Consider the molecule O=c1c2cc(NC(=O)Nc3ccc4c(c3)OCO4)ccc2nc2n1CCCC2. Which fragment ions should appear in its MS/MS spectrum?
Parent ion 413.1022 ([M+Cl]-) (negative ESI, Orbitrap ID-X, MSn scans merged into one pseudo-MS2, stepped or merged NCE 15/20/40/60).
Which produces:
              mz    abundance (%)       annotation
        413.1015               19
        377.1260               25      C20H17N4O4-
        240.0775                4      C13H10N3O2-
        214.0986              100       C12H12N3O-
        212.0464                3       C11H6N3O2-
        199.0751                9
        186.0673                9        C10H8N3O-
        185.0594               21
        173.0595                8
        158.0485                3
        158.0360                4         C8H4N3O-
        136.0403                3         C7H6NO2-
        117.0459                3          C7H5N2-
         77.0145                3
         41.9984                4             CNO-
